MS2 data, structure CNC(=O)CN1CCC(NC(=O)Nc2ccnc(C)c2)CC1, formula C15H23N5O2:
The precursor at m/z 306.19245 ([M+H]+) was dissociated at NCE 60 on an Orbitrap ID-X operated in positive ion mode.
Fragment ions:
135.05492:999 96.08040:263 139.08627:261 109.07565:201 44.04932:81 101.07056:58 84.08042:54 70.06479:43 155.11748:35 55.05400:34 124.07531:22
